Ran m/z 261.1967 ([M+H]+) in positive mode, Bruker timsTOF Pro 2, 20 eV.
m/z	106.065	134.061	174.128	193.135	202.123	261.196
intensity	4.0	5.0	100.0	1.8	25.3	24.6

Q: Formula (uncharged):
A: C16H24N2O
Q: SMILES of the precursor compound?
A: C1CCC1CNc1ccc(CC(=O)NC(C)C)cc1
